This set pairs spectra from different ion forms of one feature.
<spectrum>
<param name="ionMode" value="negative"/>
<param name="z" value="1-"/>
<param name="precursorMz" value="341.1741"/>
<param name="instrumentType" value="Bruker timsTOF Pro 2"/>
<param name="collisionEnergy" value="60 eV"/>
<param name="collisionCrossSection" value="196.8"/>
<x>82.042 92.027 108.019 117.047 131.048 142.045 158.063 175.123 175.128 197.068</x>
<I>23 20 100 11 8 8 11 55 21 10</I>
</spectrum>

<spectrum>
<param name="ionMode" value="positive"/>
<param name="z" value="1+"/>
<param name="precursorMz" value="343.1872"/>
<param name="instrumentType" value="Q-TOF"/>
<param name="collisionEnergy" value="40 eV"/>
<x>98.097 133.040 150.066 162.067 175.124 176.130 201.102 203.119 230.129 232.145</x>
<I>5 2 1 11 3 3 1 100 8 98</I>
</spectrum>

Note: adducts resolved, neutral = 342.1814 from 341.1741 as [M-H]-, 342.1799 from 343.1872 as [M+H]+.
FORMULA	C17H22N6O2
FRAGMENTS	from the [M+H]+ precursor, 232.145 C13H18N3O+; 230.129 C13H16N3O+; 203.119 C12H15N2O+; 162.067 C8H8N3O+; 98.097 C6H12N+
SMILES	c1(C(=O)NCC(=O)Nc2cn[nH]c2)ccc(N2CCC(C)CC2)nc1
NAME	2-{[6-(4-methylpiperidin-1-yl)pyridin-3-yl]formamido}-N-(1H-pyrazol-4-yl)acetamide
